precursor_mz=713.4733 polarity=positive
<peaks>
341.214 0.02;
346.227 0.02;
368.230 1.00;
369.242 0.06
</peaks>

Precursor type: [2M+Na]+. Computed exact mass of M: 345.2416. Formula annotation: C20H31N3O2. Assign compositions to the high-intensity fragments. 368.230 C20H31N3NaO2+. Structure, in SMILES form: C1CCC(CN2CCOCC2)CN1C(=O)CN(C)Cc1ccccc1. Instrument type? Bruker timsTOF Pro 2. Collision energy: 40 eV. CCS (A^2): 269.3.
